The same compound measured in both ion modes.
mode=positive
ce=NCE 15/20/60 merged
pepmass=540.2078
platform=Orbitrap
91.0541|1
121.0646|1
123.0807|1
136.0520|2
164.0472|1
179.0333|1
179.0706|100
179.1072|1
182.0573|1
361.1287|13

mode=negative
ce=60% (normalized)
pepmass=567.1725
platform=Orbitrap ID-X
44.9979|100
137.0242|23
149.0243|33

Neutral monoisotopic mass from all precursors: 522.1740 from 540.2078 as [M+NH4]+, 522.1743 from 567.1725 as [M+HCOO]-.
formula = C25H30O12
fragments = from the [M+NH4]+ precursor, 361.1287 C19H21O7+, 179.0706 C10H11O3+
class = Tannins
smiles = COC(=O)c1c(C)cc(OC(=O)c2c(C)cc(OC)cc2OC)cc1OC1OC(CO)C(O)C(O)C1O
